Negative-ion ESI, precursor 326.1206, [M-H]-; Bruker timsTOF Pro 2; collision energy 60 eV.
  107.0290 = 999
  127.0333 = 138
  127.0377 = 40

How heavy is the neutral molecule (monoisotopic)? 327.1282. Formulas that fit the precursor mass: C16H19F2NO4 (-1.0 ppm), C15H17N7S (+3.9 ppm), C13H27Cl2N3S (-7.3 ppm); 48 CHNOPSFCl formulas within 10 ppm. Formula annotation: C16H19F2NO4. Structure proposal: Cc1cc(F)c(C(=O)N(CCC(=O)O)CC2CCCO2)cc1F.
